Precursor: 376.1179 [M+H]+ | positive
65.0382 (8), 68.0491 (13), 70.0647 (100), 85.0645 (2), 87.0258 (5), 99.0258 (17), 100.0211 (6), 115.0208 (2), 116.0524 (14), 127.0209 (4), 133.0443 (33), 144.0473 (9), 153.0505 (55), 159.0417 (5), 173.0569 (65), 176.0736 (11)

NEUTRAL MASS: 375.1116
FORMULA: C17H20F3NO3S
FRAGMENTS: 173.0569 C9H8F3+, 153.0505 C9H7F2+, 133.0443 C9H6F+, 99.0258 C5H7S+, 70.0647 C4H8N+
DIAGNOSTIC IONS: 70.0647 = pyrrolinium (proline/pyrrolidine immonium)
SMILES: C(F)(F)(F)c1ccc(CCC(=O)N2CCC(SCC(=O)OC)C2)cc1
INSTRUMENT: Orbitrap ID-X
COLLISION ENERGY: NCE 60
